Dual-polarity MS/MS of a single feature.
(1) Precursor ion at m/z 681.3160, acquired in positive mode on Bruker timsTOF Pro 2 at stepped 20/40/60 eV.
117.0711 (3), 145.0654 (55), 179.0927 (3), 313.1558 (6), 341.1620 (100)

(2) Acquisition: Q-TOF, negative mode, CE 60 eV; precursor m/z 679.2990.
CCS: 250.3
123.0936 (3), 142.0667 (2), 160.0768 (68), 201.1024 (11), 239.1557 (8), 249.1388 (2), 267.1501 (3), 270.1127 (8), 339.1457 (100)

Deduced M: 340.1544 from 681.3160 as [2M+H]+, 340.1531 from 679.2990 as [2M-H]-.
1. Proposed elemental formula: C18H20N4O3
2. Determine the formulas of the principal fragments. from the [2M-H]- precursor, 339.1457 C18H19N4O3-, 270.1127 C16H16NO3-, 160.0768 C10H10NO-
3. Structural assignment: O=C(NC1CC(C(=O)O)CC1n1ccnn1)c1cccc2c1CCC2
